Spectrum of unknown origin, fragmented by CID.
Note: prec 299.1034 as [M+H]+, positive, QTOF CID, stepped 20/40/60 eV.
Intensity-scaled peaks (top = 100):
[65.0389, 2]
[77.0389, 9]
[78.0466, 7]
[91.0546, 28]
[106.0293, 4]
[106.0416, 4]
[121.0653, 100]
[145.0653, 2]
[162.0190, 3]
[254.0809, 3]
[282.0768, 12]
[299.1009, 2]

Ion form [M+H]+; neutral M computed as 299.1034 - 1.0073 = 298.0961.
A 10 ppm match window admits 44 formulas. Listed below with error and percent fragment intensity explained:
C16H14N2O4 +2.6 ppm, 100%
C11H15ClN6O2 +5.4 ppm, 100%
C10H15N6O3P +6.0 ppm, 100%
Coverage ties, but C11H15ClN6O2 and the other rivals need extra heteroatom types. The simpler C16H14N2O4 is right (+2.6 ppm; RDBE 11).
Main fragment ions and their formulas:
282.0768 C16H12NO4+, loss of ammonia (H3N)
121.0653 C8H9O+, loss of C8H6N2O3
91.0546 C7H7+, loss of C9H8N2O4; benzyl/tropylium
78.0466 C6H6+, loss of C10H9N2O4
77.0389 C6H5+, loss of C10H10N2O4; phenyl
Correct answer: COc1cccc(CNC(=O)c2ncoc2-c2ccco2)c1 with formula C16H14N2O4
